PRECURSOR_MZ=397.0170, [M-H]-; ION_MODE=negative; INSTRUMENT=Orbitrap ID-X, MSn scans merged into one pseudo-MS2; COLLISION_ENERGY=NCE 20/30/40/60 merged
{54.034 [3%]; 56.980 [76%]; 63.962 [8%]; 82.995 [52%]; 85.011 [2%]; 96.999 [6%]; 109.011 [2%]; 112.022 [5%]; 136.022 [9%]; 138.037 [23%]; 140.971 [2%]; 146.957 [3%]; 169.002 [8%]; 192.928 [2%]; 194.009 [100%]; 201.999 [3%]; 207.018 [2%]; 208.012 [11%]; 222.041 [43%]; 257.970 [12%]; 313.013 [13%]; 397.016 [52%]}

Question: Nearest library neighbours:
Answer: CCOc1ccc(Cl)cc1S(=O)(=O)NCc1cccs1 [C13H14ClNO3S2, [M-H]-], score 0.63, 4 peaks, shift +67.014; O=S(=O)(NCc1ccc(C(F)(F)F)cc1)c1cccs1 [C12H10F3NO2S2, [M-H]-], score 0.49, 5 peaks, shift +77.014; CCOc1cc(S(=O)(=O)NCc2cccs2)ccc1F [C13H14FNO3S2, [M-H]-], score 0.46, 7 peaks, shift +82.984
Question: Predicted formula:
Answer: C16H18N2O2S4
Question: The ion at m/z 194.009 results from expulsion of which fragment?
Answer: C7H9NO2S2
Question: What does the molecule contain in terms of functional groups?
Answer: sulfonamide; thiophene; thiazole
Question: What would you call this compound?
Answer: 5-(4-ETHYL-1,3-THIAZOL-2-YL)-N-[1-(THIOPHEN-2-YL)PROPYL]THIOPHENE-2-SULFONAMIDE
Question: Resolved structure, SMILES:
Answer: CCc1csc(-c2ccc(S(=O)(=O)NC(CC)c3cccs3)s2)n1
